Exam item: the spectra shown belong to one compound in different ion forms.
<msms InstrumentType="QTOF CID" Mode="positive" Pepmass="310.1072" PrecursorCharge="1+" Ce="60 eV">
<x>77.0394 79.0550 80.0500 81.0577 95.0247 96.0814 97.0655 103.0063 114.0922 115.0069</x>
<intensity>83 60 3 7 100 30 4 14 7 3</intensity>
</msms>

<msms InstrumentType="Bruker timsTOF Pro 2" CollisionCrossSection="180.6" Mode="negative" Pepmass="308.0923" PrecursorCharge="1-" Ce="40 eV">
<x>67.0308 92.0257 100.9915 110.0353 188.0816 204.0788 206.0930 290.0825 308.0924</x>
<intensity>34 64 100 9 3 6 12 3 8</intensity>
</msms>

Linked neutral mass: 309.0999 from 310.1072 as [M+H]+; 309.0996 from 308.0923 as [M-H]-
1. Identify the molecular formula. C13H16ClN5O2
2. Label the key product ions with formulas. from the [M-H]- precursor, 206.0930 C10H12N3O2-, 110.0353 C4H4N3O-, 100.9915 C3H2ClN2-, 92.0257 C4H2N3-, 67.0308 C3H3N2-
3. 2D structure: O=C(NC1CC(Cn2cc(Cl)cn2)CC1O)c1cn[nH]c1
4. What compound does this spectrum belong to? rac-N-[(1R,2R)-4-[(4-chloro-1H-pyrazol-1-yl)methyl]-2-hydroxycyclopentyl]-1H-pyrazole-4-carboxamide
